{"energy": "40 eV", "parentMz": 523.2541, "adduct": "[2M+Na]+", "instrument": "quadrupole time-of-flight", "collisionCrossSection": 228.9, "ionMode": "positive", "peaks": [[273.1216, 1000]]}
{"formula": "C13H18N2O3", "fragments": "273.1216 C13H18N2NaO3+"}
